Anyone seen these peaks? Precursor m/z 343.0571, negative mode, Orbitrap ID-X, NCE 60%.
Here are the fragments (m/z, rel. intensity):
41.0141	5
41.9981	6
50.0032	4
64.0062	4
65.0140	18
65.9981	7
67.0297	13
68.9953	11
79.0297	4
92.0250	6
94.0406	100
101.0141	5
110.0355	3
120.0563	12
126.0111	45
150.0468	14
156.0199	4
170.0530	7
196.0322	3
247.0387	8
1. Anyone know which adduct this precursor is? [M-H]-
2. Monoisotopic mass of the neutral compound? 344.0652
3. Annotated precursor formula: C14H11ClF3N4O-
4. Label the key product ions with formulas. 150.0468 C7H5FN3-; 120.0563 C6H6N3-; 94.0406 C4H4N3-; 67.0297 C3H3N2-; 65.0140 C3HN2-
5. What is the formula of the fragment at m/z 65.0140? C3HN2-
6. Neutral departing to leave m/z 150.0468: C7H6ClF2NO
7. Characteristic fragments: 41.9981 = cyanate
8. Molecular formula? C14H12ClF3N4O
9. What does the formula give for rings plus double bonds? 9
10. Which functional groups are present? amide; benzene ring; pyrazole; trifluoromethyl; aryl chloride
11. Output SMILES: O=C(Nc1ccc(Cl)cc1)c1cnn2c1NCCC2C(F)(F)F
